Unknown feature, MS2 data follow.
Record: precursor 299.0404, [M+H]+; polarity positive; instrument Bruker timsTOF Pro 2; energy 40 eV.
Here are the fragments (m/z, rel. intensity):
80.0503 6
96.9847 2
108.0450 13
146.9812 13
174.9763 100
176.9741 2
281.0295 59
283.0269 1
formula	C13H9ClF2N2O2
smiles	c1(C(=O)Nc2cnccc2OC)ccc(F)c(Cl)c1F
